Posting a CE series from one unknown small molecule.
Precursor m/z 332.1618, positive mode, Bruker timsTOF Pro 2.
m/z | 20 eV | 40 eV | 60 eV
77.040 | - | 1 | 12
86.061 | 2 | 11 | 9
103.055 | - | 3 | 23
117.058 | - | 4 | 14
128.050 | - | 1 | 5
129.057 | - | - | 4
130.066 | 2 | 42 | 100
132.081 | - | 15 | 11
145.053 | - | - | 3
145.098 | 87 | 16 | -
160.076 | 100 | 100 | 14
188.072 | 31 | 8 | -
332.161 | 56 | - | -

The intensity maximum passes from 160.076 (C10H10NO+) at low energy to 130.066 (C9H8N+) at high energy.
Question: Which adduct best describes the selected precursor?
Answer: [M+H]+
Question: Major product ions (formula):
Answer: 188.072 C11H10NO2+, 160.076 C10H10NO+, 145.098 C6H13N2O2+, 132.081 C9H10N+, 130.066 C9H8N+, 117.058 C8H7N+, 86.061 C4H8NO+, 77.040 C6H5+
Question: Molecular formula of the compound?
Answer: C17H21N3O4
Question: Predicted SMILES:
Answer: CNC(=O)C1CN(C(=O)Cc2c[nH]c3cccc(OC)c23)CCO1
